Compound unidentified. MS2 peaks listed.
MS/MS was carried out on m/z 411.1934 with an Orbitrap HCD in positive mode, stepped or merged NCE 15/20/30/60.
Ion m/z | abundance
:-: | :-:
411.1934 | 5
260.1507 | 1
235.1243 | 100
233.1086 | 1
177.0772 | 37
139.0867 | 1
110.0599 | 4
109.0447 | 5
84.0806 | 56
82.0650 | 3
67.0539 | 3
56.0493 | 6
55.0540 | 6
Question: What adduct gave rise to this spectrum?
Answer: [M+H]+
Question: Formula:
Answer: C21H23FN6O2
Question: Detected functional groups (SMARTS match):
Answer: urea, benzene ring, piperidine, pyrazole, pyrimidine, aryl fluoride
Question: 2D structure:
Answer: Cn1cc(-c2cnc(OC3CCN(C(=O)NCc4ccc(F)cc4)CC3)nc2)cn1
